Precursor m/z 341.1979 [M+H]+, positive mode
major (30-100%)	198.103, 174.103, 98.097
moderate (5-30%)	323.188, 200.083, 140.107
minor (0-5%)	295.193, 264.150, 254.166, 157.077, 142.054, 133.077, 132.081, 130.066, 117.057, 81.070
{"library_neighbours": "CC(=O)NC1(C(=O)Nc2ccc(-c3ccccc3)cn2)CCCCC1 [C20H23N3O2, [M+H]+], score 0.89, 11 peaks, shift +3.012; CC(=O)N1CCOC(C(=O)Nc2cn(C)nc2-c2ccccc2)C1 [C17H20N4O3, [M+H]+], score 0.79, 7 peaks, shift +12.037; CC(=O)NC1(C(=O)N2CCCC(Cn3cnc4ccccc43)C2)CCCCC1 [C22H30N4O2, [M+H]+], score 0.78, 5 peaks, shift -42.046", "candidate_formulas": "C19H24N4O2 (+2.1 ppm), C18H28O6 (+6.0 ppm), C24H24N2 (-9.8 ppm); 39 CHNOPSFCl formulas within 10 ppm", "formula": "C19H24N4O2", "fragments": "198.103 C12H12N3+, 174.103 C10H12N3+, 98.097 C6H12N+", "smiles": "CC(=O)NC1(C(=O)Nc2cc(C)n(-c3ccccc3)n2)CCCCC1", "instrument": "Bruker timsTOF Pro 2", "collision_energy": "40 eV", "ccs": "188.3"}
